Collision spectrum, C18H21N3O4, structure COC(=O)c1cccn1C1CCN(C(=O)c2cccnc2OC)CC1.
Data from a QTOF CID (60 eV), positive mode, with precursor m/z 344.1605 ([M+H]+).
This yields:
[
* 78.0345; 686
* 80.0502; 241
* 93.0215; 33
* 106.0291; 216
* 108.0451; 231
* 122.0237; 27
* 136.0398; 999
]
CCS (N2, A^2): 179.6
